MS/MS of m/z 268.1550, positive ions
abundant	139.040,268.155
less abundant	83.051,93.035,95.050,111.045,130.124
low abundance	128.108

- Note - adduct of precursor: [M+H]+
- Which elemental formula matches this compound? C14H21NO4
- Which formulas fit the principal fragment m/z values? 139.040 C7H7O3+, 130.124 C7H16NO+, 128.108 C7H14NO+, 111.045 C6H7O2+, 95.050 C6H7O+, 93.035 C6H5O+, 83.051 C5H7O+
- Elucidated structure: CCOCC1CCN(Cc2cc(C)c(C(=O)O)o2)C1
- Instrument: Bruker timsTOF Pro 2
- CE: stepped 20/40/60 eV
- Collision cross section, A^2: 167.1
